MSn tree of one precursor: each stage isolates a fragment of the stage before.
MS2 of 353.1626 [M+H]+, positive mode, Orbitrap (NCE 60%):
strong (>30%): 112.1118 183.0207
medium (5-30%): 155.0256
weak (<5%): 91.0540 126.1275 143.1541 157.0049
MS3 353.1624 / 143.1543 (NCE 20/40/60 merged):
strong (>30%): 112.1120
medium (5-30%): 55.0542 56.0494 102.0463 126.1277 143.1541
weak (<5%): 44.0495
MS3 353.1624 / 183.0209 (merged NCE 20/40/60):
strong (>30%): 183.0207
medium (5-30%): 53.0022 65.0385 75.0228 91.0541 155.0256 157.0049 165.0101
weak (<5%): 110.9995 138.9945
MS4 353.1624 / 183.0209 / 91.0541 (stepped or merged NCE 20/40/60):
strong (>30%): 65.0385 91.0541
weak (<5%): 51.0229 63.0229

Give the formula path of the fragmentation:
C18H26ClN2O3+, minus C10H7ClO3 gives C8H19N2+
C18H26ClN2O3+, minus C9H18N2O gives C9H8ClO2+, minus C2HClO2 gives C7H7+
Which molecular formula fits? C18H25ClN2O3. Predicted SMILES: c1(CC(=O)N2CCC(CCNC)CC2)cc(Cl)c2c(c1)OCCO2. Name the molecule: 2-(8-chloro-2,3-dihydro-1,4-benzodioxin-6-yl)-1-{4-[2-(methylamino)ethyl]piperidin-1-yl}ethan-1-one.
